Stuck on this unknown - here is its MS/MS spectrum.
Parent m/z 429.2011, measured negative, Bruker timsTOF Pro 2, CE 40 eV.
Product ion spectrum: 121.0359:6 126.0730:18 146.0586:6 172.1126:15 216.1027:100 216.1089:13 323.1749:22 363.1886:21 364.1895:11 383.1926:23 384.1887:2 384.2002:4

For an [M+HCOO]- ion, the uncharged species has mass 429.2011 - 44.9982 = 384.2029 Da.
Taking C20H27F3N2O2 from the 65 candidates at 10 ppm (+1.1 ppm error, RDBE 7).
Main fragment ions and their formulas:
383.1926 C20H26F3N2O2-, loss of formic acid from the adduct (CH2O2)
363.1886 C20H25F2N2O2-, loss of CH3FO2
323.1749 C18H22F3N2-, loss of C3H6O4
216.1027 C13H14NO2-, loss of C8H14F3NO2
126.0730 C7H9FN-, loss of C14H19F2NO4
Observed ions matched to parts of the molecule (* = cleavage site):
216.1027 *C(=O)CNC(=O)c1ccc(C(C)(C)C)cc1
All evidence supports C20H27F3N2O2 with the connectivity CC(C)(C)c1ccc(C(=O)NCC(=O)N2CCC(C(F)(F)F)C2(C)C)cc1.
